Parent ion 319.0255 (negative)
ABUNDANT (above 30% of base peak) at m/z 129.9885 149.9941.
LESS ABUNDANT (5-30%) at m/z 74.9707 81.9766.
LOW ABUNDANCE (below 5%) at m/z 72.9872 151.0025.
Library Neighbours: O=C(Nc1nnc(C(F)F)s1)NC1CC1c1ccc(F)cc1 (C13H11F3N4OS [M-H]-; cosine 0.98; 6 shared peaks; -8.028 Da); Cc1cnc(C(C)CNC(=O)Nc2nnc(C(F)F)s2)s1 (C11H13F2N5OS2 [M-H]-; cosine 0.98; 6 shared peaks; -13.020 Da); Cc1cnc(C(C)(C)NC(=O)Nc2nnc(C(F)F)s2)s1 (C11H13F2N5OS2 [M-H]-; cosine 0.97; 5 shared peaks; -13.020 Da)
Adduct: [M-H]-
Formula: C9H10F2N6OS2
Fragments: 149.9941 C3H2F2N3S-; 129.9885 C3HFN3S-
Rdbe: 7
Smiles: CNc1nc(CNC(=O)Nc2nnc(C(F)F)s2)cs1
Instrument: Bruker timsTOF Pro 2
Collision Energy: 40 eV
Ccs: 173.4
